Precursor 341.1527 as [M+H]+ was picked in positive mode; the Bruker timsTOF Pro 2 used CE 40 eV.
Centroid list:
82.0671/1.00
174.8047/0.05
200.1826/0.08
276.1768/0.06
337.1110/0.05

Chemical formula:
C16H24N2O4S
Formula, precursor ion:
C16H25N2O4S+
What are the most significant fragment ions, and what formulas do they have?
82.0671 C5H8N+
Can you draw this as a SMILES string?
c1c(OC)cc(S(=O)(=O)N2CC3CCN(C)CC3C2)cc1OC
